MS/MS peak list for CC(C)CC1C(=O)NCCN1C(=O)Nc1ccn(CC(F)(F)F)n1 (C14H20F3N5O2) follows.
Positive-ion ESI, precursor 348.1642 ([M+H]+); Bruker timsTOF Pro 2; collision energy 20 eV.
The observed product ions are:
<masses>86.0967 127.0510 129.1392 155.1185 157.1340 183.1136 192.0389 235.0811 320.1700 331.1386 348.1655</masses>
<heights>2 11 49 8 10 11 3 20 100 3 31</heights>
<annotation>"C5H12N+" "C5H7N2O2+" "C7H17N2+" "C8H15N2O+" "C8H17N2O+" "C9H15N2O2+" "C6H5F3N3O+" "C8H10F3N4O+" "C13H21F3N5O+" "C14H18F3N4O2+" "C14H21F3N5O2+"</annotation>
CCS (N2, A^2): 179.3
